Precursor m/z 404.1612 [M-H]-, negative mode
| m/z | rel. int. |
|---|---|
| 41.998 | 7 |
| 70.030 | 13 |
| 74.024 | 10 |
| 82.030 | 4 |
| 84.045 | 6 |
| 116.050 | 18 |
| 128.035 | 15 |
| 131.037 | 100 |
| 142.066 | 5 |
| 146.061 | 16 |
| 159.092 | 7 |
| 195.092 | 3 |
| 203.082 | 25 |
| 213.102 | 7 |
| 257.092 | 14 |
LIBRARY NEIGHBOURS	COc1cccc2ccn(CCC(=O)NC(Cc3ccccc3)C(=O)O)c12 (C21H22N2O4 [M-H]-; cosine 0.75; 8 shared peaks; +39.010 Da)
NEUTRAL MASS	405.1689
CANDIDATE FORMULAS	C20H27ClF3NO2 (+0.6 ppm), C23H23N3O4 (-0.9 ppm), C13H27ClF3N7S (-1.1 ppm), C18H32ClN3OS2 (+2.3 ppm), C18H26F3N3O2S (-3.2 ppm); 60 CHNOPSFCl formulas within 5 ppm
FORMULA	C23H23N3O4
FRAGMENTS	257.092 C14H13N2O3-; 203.082 C11H11N2O2-; 146.061 C9H8NO-; 131.037 C8H5NO-; 128.035 C5H6NO3-; 116.050 C8H6N-; 74.024 C2H4NO2-; 70.030 C3H4NO-
DIAGNOSTIC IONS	74.024 = glycinate, 41.998 = cyanate
CLASS	Organic acids and derivatives > Carboxylic acids and derivatives
SMILES	c1(OC)ccc2c(ccn2CCC(=O)NC(Cc2c[nH]c3ccccc23)C(=O)O)c1
INSTRUMENT	Orbitrap ID-X, MSn scans merged into one pseudo-MS2
COLLISION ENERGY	stepped or merged NCE 20/30/40/60
